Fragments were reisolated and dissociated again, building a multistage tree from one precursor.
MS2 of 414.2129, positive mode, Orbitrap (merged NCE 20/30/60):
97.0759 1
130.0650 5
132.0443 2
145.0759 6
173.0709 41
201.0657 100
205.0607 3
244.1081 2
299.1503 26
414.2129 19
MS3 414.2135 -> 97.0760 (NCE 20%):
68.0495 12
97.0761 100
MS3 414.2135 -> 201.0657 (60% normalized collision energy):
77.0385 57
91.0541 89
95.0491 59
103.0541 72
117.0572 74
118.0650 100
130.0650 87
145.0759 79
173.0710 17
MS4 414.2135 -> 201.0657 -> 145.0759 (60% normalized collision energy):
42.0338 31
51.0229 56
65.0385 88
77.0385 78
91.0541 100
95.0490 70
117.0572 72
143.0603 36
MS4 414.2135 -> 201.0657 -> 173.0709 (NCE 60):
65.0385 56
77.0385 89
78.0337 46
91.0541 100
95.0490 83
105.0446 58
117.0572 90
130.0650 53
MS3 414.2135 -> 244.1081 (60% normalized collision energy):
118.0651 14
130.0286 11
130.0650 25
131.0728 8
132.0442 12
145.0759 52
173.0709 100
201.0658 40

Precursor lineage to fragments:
C21H28N5O4+ -(C16H19N3O4)-> C5H9N2+
C21H28N5O4+ -(C10H19N3O2)-> C11H9N2O2+ -(C2O2)-> C9H9N2+
C21H28N5O4+ -(C10H19N3O2)-> C11H9N2O2+ -(CO)-> C10H9N2O+
C21H28N5O4+ -(C8H14N2O2)-> C13H14N3O2+
- How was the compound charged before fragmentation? [M+H]+
- Formula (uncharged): C21H27N5O4
- Report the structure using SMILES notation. Cc1c[nH]c(=O)n1-c1ccc(C(=O)N2CCN(CC(=O)N3CCOCC3)CC2)cc1
